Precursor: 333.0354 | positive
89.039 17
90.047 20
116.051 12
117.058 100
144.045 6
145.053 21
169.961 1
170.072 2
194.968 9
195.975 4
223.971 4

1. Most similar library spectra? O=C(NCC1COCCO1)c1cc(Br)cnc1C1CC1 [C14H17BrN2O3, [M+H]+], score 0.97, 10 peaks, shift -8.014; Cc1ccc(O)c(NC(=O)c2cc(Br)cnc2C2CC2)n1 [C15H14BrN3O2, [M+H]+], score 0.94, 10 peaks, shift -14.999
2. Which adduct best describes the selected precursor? [M+H]+
3. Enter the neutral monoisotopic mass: 332.0273
4. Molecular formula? C14H13BrN4O
5. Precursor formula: C14H14BrN4O+
6. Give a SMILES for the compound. Cc1nccc(NC(=O)c2cc(Br)cnc2C2CC2)n1
7. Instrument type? Bruker timsTOF Pro 2
8. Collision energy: 60 eV
9. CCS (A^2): 173.1
